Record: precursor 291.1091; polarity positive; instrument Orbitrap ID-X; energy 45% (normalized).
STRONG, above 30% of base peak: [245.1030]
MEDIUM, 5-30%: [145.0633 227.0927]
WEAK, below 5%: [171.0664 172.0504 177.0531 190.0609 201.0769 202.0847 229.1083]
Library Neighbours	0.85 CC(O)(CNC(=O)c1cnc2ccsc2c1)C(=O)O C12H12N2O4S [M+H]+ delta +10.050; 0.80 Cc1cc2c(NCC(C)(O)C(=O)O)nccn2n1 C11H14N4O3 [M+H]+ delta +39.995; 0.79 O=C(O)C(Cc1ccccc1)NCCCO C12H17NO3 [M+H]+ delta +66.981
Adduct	[M+H]+
Formula	C13H14N4O4
Precursor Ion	C13H15N4O4+
Smiles	CC(O)(CNC(=O)c1ccc(-n2ccnc2)nc1)C(=O)O
